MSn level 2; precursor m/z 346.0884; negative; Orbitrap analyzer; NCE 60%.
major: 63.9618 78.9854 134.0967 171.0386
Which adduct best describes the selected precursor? [M+Cl]-
Possible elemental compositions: C15H21NO4S (-0.4 ppm), C13H15F2N5O2 (-1.2 ppm), C8H16ClF2N9 (+1.5 ppm); 19 CHNOPSFCl formulas within 5 ppm
Elemental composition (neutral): C15H21NO4S
What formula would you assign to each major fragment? 78.9854 CH3O2S-, 63.9618 O2S-
Sum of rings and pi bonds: 6
In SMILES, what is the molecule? CC(C)c1ccc(OCC(=O)NC2CCS(=O)(=O)C2)cc1
